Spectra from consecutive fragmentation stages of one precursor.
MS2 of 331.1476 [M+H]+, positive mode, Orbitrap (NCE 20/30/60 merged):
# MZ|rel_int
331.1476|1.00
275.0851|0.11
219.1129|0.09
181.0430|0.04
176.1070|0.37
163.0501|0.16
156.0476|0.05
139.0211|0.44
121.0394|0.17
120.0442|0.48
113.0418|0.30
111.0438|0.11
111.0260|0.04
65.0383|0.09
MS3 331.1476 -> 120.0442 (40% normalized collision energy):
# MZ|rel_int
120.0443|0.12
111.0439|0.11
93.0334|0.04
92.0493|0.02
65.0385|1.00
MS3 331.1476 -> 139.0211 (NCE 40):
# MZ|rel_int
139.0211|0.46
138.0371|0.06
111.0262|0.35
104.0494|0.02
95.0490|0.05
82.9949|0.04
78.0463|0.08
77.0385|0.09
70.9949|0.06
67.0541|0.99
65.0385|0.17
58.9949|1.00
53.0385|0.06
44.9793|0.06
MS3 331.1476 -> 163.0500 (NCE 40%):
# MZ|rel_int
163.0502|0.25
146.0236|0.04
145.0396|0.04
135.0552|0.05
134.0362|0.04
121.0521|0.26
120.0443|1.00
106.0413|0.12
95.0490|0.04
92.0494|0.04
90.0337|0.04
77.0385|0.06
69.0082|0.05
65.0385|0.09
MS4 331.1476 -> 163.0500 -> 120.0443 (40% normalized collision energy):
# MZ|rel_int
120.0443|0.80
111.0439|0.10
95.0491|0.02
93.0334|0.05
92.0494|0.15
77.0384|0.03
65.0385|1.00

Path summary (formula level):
C18H23N2O2S+ -(C11H17NOS)-> C7H6NO+
C18H23N2O2S+ -(C11H16N2O)-> C7H7OS+
C18H23N2O2S+ -(C10H16S)-> C8H7N2O2+ -(CHNO)-> C7H6NO+
Question: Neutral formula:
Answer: C18H22N2O2S
Question: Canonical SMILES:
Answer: Cc1scc(C(=O)NN=Cc2ccc(OCC(C)C)cc2)c1C
